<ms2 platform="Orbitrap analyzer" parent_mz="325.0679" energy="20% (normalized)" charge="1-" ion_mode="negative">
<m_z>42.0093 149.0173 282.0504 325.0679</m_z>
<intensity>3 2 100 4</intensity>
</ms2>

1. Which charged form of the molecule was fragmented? [M-H]-
2. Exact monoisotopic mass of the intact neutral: 326.0750
3. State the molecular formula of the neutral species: C15H11FN6S
4. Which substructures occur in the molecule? thioether, benzene ring, imidazole, aryl fluoride
5. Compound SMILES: Fc1ccc(-n2nnnc2CSc2nc3ccccc3[nH]2)cc1
